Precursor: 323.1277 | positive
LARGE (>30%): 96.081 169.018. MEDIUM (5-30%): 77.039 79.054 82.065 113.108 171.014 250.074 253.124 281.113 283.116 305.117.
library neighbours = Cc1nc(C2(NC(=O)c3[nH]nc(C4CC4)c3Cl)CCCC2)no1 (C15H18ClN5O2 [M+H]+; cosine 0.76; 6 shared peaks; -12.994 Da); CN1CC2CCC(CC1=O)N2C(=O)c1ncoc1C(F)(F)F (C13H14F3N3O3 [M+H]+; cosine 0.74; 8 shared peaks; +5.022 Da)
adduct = [M+H]+
neutral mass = 322.1197
candidate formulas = C15H19ClN4O2 (+2.4 ppm), C21H19FS (+4.0 ppm), C10H19ClF4N4O (+6.4 ppm), C16H14N6O2 (+8.1 ppm), C12H20ClF5N2 (-9.6 ppm); 58 CHNOPSFCl formulas within 10 ppm
formula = C15H19ClN4O2
smiles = CN1CC2CCC(CC1=O)N2C(=O)c1[nH]nc(C2CC2)c1Cl
name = (6R)-9-(4-chloro-3-cyclopropyl-1H-pyrazole-5-carbonyl)-3-methyl-3,9-diazabicyclo[4.2.1]nonan-4-one
instrument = Bruker timsTOF Pro 2
collision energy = 40 eV
ccs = 172.9
